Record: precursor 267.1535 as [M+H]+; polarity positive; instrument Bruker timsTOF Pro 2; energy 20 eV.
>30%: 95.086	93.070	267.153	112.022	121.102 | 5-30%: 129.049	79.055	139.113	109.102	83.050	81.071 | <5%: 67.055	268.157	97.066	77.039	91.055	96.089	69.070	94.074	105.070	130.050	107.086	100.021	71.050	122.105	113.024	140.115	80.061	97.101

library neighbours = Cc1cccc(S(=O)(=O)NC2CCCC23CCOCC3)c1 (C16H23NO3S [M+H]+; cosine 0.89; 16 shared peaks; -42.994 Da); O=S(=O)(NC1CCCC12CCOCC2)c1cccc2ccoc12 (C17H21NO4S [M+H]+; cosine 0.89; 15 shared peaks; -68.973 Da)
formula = C14H22N2OS
precursor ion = C14H23N2OS+
smiles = c1(C)ncsc1CNC(C1CCOCC1)C1CC1
name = [cyclopropyl(oxan-4-yl)methyl][(4-methyl-1,3-thiazol-5-yl)methyl]amine
